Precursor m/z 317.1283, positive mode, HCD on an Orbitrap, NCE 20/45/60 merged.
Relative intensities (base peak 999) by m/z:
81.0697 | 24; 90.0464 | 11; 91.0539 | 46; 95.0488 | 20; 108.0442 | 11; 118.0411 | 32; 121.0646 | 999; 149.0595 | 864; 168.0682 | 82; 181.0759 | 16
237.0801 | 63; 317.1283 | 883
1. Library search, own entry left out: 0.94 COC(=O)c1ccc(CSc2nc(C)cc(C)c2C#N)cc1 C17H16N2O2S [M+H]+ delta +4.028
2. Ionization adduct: [M+H]+
3. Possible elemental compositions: C20H16N2O2 (-0.5 ppm), C10H22F2N4OS2 (+2.3 ppm), C14H22Cl2N4 (-3.6 ppm), C10H25N2O5PS (-3.7 ppm); 27 CHNOPSFCl formulas within 5 ppm
4. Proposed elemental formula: C20H16N2O2
5. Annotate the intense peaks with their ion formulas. 168.0682 C11H8N2+; 149.0595 C9H9O2+; 121.0646 C8H9O+; 118.0411 C8H6O+; 91.0539 C7H7+
6. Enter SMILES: CC(=O)Oc1ccc(Cn2cnc3cc4ccccc4cc32)cc1
